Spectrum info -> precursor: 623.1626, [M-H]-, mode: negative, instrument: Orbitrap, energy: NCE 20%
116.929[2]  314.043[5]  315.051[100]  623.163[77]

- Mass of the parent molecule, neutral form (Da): 624.1690
- What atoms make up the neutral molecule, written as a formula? C28H32O16
- Major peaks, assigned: 315.051 C16H11O7-; 314.043 C16H10O7-
- Where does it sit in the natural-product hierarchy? Shikimates and Phenylpropanoids; Flavonoids; Flavonols
- Putative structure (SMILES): COc1cc(-c2oc3cc(O)cc(O)c3c(=O)c2OC2OC(COC3OC(C)C(O)C(O)C3O)C(O)C(O)C2O)ccc1O
